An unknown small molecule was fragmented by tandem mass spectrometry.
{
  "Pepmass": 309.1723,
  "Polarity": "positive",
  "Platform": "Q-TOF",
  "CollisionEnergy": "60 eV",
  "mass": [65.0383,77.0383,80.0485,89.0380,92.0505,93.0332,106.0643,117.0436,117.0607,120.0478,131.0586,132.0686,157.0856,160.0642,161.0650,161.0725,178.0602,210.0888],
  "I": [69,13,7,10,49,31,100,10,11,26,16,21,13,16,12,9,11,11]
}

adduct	[M+H]+
formula	C18H20N4O
groups	amide; primary amine; benzene ring; pyrimidine
smiles	Cc1ncc(C(=O)NC2Cc3ccccc3C2N)c(C2CC2)n1
